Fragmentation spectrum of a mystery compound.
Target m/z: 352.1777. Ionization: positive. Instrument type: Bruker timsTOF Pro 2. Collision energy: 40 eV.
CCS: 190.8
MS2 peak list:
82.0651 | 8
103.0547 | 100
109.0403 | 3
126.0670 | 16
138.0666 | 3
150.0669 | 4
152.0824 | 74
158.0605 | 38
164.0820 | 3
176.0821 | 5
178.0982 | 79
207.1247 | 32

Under [M+H]+, neutral M equals 352.1777 - 1.0073 = 351.1704 Da.
38 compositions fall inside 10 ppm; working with C19H21N5O2 (+2.6 ppm; RDBE 12).
Observed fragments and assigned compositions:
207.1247 C10H15N4O+, loss of C9H7NO
178.0982 C9H12N3O+, loss of C10H10N2O
176.0821 C9H10N3O+, loss of C10H12N2O
158.0605 C10H8NO+, loss of C9H14N4O
152.0824 C7H10N3O+, loss of C12H12N2O
126.0670 C5H8N3O+, loss of C14H14N2O
82.0651 C5H8N+, loss of C14H14N4O2
Fragment-to-structure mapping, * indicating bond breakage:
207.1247 *CN1CCN(c2nccc(OC)n2)CC1
178.0982 *CCN(CC*)c1nccc(OC)n1
176.0821 *CCN(CC*)c1nccc(OC)n1
158.0605 *Cc1ncc(-c2ccccc2)o1
The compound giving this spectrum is 4-methoxy-2-{4-[(5-phenyl-1,3-oxazol-2-yl)methyl]piperazin-1-yl}pyrimidine, C19H21N5O2, SMILES COc1ccnc(N2CCN(Cc3ncc(-c4ccccc4)o3)CC2)n1.
